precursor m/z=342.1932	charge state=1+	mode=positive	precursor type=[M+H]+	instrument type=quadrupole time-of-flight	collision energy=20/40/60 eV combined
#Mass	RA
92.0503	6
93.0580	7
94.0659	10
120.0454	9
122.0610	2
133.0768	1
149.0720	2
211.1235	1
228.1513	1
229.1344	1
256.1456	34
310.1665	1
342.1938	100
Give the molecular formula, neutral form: C18H23N5O2. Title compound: 4-[(3R,4R)-3-cyclopropyl-4-[3-(methoxymethyl)-1H-1,2,4-triazol-5-yl]pyrrolidine-1-carbonyl]-2-methylpyridine. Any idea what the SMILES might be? COCc1n[nH]c(C2CN(C(=O)c3ccnc(C)c3)CC2C2CC2)n1.
